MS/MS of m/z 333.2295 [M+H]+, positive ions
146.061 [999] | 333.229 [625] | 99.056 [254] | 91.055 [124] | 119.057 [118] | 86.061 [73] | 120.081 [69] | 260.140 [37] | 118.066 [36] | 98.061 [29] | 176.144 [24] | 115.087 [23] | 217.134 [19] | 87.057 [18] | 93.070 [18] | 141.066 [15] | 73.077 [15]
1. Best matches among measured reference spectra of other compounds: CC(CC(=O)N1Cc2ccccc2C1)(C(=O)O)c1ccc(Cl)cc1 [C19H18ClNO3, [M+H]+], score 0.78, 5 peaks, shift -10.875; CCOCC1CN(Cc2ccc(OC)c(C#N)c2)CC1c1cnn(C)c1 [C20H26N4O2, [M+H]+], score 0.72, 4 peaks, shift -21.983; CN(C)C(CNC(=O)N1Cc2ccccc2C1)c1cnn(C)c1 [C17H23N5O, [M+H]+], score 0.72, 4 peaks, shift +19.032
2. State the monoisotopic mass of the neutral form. 332.2212
3. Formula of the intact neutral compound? C18H28N4O2
4. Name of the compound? N-({4-[(diethylamino)methyl]phenyl}methyl)-5-oxo-1,4-diazepane-1-carboxamide
5. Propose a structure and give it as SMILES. N(CC)(CC)Cc1ccc(CNC(=O)N2CCNC(=O)CC2)cc1
6. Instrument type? Bruker timsTOF Pro 2
7. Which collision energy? 20/40/60 eV combined
8. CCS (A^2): 173.0
